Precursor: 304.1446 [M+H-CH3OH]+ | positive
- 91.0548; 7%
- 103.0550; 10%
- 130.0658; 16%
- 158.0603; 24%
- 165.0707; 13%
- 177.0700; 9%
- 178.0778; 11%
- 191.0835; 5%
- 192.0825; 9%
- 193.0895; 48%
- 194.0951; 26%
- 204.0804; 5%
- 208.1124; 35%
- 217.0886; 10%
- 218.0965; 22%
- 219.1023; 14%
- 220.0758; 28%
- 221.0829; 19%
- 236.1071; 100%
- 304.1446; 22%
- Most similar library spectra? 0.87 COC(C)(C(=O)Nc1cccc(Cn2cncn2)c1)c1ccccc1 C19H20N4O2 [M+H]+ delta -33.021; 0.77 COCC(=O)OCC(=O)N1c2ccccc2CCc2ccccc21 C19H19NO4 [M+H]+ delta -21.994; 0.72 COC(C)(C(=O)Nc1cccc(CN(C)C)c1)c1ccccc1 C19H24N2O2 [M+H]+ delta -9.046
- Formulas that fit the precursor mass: C20H21N3O2 (+0.5 ppm), C13H18FN9O (+5.1 ppm), C9H23F2N5O6 (+5.7 ppm), C18H20F3N3 (+7.8 ppm), C8H18F5N9 (+9.0 ppm); 37 CHNOPSFCl formulas within 10 ppm
- What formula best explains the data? C20H21N3O2
- What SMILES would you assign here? n1cccn1Cc1cccc(NC(=O)C(C)(OC)c2ccccc2)c1
- MS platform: Bruker timsTOF Pro 2
- Energy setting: 20/40/60 eV combined
- Collision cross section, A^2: 172.3
